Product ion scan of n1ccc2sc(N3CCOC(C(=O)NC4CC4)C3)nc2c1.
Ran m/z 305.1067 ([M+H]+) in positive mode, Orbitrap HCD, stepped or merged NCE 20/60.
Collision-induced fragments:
m/z (Th) = 137.0167; 139.0501; 151.0197; 151.0325; 164.0277; 165.0356; 178.0434; 305.1069
I(rel) = 4; 5; 5; 5; 43; 11; 11; 100
assignment = C6H5N2S+; C6H7N2O2+; C6H5N3S+; -; C7H6N3S+; C7H7N3S+; C8H8N3S+; C14H17N4O2S+
